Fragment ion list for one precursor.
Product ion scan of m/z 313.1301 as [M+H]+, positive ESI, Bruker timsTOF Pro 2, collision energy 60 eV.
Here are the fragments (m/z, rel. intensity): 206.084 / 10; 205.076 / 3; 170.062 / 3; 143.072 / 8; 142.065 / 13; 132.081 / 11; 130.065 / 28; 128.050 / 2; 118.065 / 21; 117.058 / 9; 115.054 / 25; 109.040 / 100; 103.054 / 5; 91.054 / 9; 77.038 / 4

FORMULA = C16H16N4O3
SMILES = Cc1cc(C(=O)NC(Cc2c[nH]c3ccccc23)C(=O)O)n[nH]1
